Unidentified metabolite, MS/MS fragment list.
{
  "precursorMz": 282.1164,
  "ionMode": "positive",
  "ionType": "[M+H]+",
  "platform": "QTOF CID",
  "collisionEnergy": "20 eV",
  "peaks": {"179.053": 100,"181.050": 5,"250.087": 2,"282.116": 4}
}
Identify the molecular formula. C14H19NO3S
List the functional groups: ester; amide; methoxy; thiophene
Structure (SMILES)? COC(=O)CCNC(=O)c1csc2c1CCC(C)C2
